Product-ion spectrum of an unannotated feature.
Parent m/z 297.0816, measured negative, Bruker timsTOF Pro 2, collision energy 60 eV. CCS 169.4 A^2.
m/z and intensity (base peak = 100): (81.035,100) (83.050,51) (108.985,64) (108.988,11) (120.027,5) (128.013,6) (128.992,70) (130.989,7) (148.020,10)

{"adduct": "[M-H]-", "formula": "C14H16ClFN2O2", "smiles": "CN1C(=O)CCCC1C(=O)NCc1ccc(Cl)c(F)c1", "name": "N-[(4-chloro-3-fluorophenyl)methyl]-1-methyl-6-oxopiperidine-2-carboxamide"}
